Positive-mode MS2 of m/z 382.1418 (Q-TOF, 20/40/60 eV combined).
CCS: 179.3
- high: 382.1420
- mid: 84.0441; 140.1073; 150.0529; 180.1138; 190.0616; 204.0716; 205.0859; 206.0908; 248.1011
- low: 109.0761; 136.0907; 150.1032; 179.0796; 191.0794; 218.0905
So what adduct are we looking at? [M+H]+
Predicted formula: C15H22F3N3O3S
Which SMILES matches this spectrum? Cc1nn(CC(F)(F)F)c(C)c1C1COCCN1S(=O)(=O)C1(C)CC1
Putative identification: 3-[3,5-dimethyl-1-(2,2,2-trifluoroethyl)-1H-pyrazol-4-yl]-4-[(1-methylcyclopropyl)sulfonyl]morpholine
